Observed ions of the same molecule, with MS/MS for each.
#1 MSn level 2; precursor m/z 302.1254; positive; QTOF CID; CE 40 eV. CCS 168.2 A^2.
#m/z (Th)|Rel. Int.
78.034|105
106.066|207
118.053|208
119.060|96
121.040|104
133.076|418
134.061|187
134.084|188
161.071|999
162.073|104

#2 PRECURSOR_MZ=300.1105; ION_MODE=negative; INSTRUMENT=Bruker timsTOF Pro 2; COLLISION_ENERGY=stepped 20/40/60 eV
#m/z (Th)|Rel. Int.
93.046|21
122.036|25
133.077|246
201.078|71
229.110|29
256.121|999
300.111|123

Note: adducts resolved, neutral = 301.1181 from 302.1254 as [M+H]+; 301.1178 from 300.1105 as [M-H]-.
- Which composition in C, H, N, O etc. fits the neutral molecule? C14H15N5O3
- What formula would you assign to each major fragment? from the [M-H]- precursor, 256.121 C13H14N5O-, 201.078 C10H9N4O-, 133.077 C8H9N2-
- Putative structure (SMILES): O=C(O)Cn1cc(NC(=O)c2ccc(NC3CC3)nc2)cn1
